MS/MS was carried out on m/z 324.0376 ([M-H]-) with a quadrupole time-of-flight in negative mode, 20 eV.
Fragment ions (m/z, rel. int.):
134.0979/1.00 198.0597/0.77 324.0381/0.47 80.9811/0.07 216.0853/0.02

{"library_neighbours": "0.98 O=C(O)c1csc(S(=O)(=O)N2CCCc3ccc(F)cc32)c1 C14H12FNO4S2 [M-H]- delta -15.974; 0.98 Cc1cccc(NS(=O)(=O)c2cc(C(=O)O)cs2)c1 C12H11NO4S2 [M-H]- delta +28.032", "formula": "C14H15NO4S2", "smiles": "CC(C)c1ccccc1NS(=O)(=O)c1cc(C(=O)O)cs1"}
